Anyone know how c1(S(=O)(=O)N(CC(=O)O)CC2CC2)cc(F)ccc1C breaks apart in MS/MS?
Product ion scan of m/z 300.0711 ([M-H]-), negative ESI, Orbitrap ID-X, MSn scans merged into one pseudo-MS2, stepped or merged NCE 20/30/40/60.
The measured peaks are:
m/e | rel_int | Annotation
63.9623 | 5 | O2S-
64.9700 | 7 | HO2S-
89.0397 | 19 | C7H5-
109.0459 | 100 | C7H6F-
125.0408 | 7 | 
134.0281 | 2 | C4H8NO2S-
173.0072 | 70 | 
242.0653 | 14 | C11H13FNO2S-
300.0706 | 11 | C13H15FNO4S-
